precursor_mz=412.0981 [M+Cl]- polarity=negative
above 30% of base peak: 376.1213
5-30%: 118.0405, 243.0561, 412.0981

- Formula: C20H16FN5O2
- Main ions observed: 376.1213 C20H15FN5O2-, 118.0405 C6H4N3-
- Substructure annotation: amide, benzene ring, pyridine, aryl fluoride
- Structure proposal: O=C(Cn1nnc2ccccc21)NCc1ccc(Oc2cccnc2)c(F)c1
- Instrument: Orbitrap ID-X
- Which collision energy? stepped or merged NCE 15/20/60
